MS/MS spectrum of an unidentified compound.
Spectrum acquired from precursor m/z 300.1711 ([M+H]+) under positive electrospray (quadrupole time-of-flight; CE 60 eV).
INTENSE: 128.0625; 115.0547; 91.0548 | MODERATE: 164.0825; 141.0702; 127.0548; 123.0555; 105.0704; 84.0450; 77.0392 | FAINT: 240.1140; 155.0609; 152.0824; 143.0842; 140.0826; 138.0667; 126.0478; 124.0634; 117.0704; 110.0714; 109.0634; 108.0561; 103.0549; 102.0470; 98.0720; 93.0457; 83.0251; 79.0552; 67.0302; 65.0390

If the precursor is [M+H]+, then M = 300.1711 - 1.0073 = 299.1638 Da.
Q: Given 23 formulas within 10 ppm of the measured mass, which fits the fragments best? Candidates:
C10H21N9S -0.8 ppm, 73%
C17H21N3O2 +1.5 ppm, 96%
C14H22FN3O3 -2.3 ppm, 77%
C10H18FN9O +6.6 ppm, 91%
Final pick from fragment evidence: C17H21N3O2, at +1.5 ppm, RDBE 9.
Proposed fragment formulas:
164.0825 C8H10N3O+, loss of C9H12O
128.0625 C10H8+, loss of C7H14N3O2
127.0548 C10H7+, loss of C7H15N3O2
115.0547 C9H7+, loss of C8H15N3O2
91.0548 C7H7+, loss of C10H15N3O2
Final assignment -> (1s,3s)-3-{[(4-methoxy-6-methylpyrimidin-2-yl)amino]methyl}-3-phenylcyclobutan-1-ol, C17H21N3O2, COc1cc(C)nc(NCC2(c3ccccc3)CC(O)C2)n1
